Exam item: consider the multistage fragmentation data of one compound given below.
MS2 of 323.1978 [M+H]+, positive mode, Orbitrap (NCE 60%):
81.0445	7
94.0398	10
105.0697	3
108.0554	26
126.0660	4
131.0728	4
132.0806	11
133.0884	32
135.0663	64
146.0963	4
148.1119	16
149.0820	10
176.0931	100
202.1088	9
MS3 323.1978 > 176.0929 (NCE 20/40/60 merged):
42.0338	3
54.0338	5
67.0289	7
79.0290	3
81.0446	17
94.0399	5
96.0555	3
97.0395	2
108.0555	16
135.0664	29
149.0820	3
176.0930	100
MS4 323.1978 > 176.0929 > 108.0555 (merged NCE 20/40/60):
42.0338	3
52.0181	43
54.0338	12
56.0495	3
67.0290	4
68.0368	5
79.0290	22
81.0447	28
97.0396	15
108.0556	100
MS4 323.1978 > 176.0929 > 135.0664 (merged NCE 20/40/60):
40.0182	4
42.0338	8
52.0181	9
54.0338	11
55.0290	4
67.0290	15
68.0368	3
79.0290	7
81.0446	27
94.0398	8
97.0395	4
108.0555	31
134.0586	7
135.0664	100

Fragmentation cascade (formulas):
C18H23N6+ -(C10H13N)-> C8H10N5+ -(C2H3N)-> C6H7N4+
Composition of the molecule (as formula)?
C18H22N6
Molecular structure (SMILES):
Cc1cccc(N2CCN(c3nccn4c(C)nnc34)CC2)c1C
